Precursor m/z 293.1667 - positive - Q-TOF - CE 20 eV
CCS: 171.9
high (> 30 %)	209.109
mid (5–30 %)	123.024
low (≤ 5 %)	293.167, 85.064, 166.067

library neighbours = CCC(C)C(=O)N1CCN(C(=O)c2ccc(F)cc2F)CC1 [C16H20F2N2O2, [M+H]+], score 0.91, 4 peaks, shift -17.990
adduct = [M+H]+
formula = C16H21FN2O2
precursor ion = C16H22FN2O2+
smiles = CCC(C)C(=O)N1CCN(C(=O)c2ccc(F)cc2)CC1
